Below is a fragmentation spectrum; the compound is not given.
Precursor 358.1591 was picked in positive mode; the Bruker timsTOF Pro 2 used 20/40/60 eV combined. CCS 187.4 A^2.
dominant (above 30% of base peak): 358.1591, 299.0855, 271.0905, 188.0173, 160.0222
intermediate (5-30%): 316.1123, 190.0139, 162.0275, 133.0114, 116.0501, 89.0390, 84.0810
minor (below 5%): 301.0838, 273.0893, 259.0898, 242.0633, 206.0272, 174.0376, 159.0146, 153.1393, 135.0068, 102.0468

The [M+H]+ assignment implies a neutral mass of 358.1591 - 1.0073 = 357.1518 Da.
Tolerance 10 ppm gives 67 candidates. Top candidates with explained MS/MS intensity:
C19H23N3O2S +2.0 ppm, 95%
C11H19N9O5 +2.5 ppm, 95%
C12H26ClFN5O2P +6.0 ppm, 85%
Explained-intensity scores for C19H23N3O2S and C11H19N9O5 are indistinguishable; the molecular formula is C19H23N3O2S (+2.0 ppm, RDBE 10).
Product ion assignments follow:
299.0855 C16H15N2O2S+, loss of C3H9N
271.0905 C15H15N2OS+, loss of C4H9NO
188.0173 C10H6NOS+, loss of C9H18N2O
160.0222 C9H6NS+, loss of C10H18N2O2
84.0810 C5H10N+, loss of C14H14N2O2S
Fragments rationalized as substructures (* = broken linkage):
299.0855 *C(=O)CN(CC(*)(C)C)C(=O)c1nc(-c2ccccc2)cs1
271.0905 *CN(CC(*)(C)C)C(=O)c1nc(-c2ccccc2)cs1
188.0173 *C(=O)c1nc(-c2ccccc2)cs1
160.0222 *c1nc(-c2ccccc2)cs1
These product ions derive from CC(C)N1C(=O)CN(C(=O)c2nc(-c3ccccc3)cs2)CC1(C)C, molecular formula C19H23N3O2S.
